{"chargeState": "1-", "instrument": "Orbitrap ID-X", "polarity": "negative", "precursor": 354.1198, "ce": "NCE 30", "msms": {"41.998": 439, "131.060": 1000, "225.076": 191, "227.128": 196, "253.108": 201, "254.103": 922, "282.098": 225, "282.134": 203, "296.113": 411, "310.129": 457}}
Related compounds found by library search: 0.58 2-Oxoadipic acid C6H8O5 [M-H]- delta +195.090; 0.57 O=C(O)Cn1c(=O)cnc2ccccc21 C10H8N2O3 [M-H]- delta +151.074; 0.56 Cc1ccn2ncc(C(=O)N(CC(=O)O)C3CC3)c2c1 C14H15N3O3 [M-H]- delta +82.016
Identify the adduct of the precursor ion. [M-H]-
Formula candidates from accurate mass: C19H24Cl2FN (+0.3 ppm), C12H26ClN5OS2 (+1.0 ppm), C17H17N5O4 (-2.8 ppm), C10H22FN7O2S2 (+2.9 ppm), C9H19ClFN9O3 (-3.6 ppm); 36 CHNOPSFCl formulas within 5 ppm
Which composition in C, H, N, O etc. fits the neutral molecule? C17H17N5O4
Annotate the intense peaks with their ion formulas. 310.129 C16H16N5O2-, 296.113 C15H14N5O2-, 282.134 C15H16N5O-, 282.098 C14H12N5O2-, 254.103 C13H12N5O-, 41.998 CNO-
Assigned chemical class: Amines
Propose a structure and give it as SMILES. Cc1ccccc1N1CCn2c1nc1c2c(=O)n(CC(=O)O)c(=O)n1C
